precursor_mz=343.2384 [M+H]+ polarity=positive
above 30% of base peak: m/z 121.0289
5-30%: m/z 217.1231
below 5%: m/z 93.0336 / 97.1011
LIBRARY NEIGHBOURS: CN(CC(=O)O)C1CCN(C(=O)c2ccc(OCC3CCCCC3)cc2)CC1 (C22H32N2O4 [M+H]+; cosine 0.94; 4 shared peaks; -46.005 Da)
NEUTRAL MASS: 342.2307
FORMULA: C21H30N2O2
PRECURSOR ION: C21H31N2O2+
FRAGMENTS: 217.1231 C14H17O2+; 121.0289 C7H5O2+; 97.1011 C7H13+; 93.0336 C6H5O+
SMILES: O=C(c1ccc(OCC2CCCCC2)cc1)N1CCC2CCC(C1)N2
NAME: 3-[4-(cyclohexylmethoxy)benzoyl]-3,9-diazabicyclo[4.2.1]nonane
INSTRUMENT: Bruker timsTOF Pro 2
COLLISION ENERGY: 40 eV
CCS: 198.5
